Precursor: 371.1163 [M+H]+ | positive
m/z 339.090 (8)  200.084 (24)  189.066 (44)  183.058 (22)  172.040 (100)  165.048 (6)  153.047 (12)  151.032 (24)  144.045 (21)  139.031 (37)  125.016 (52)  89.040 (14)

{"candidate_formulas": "C20H19ClN2O3 (+1.6 ppm), C18H24ClO4P (-2.8 ppm), C17H19FO8 (+7.1 ppm); 126 CHNOPSFCl formulas within 10 ppm", "formula": "C20H19ClN2O3", "diagnostic_ions": "125.016 = chlorobenzyl", "smiles": "COCCC(NC(=O)c1c[nH]c(=O)c2ccccc12)c1ccc(Cl)cc1", "instrument": "Bruker timsTOF Pro 2", "collision_energy": "20/40/60 eV combined", "ccs": "186.0"}
